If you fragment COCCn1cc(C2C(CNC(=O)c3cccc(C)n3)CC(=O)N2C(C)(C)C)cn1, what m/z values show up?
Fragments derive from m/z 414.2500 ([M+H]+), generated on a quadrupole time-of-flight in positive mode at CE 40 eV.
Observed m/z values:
{278.186, 7%}(C15H24N3O2+) {266.186, 6%}(C14H24N3O2+) {222.124, 100%}(C11H16N3O2+) {210.124, 5%}(C10H16N3O2+) {205.097, 8%}(C11H13N2O2+) {193.098, 2%}(C10H13N2O2+) {190.098, 11%}(C10H12N3O+) {179.117, 2%}(C10H15N2O+) {177.103, 9%}(C10H13N2O+) {173.071, 3%}(C10H9N2O+) {164.083, 5%}(C8H10N3O+) {149.071, 19%}(C8H9N2O+) {147.056, 3%}(C8H7N2O+) {145.076, 5%}(C9H9N2+) {137.071, 2%}(C7H9N2O+) {127.087, 4%}(C6H11N2O+) {120.045, 12%}(C7H6NO+) {96.045, 4%}(C5H6NO+) {92.050, 9%}(C6H6N+)
CCS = 200.5
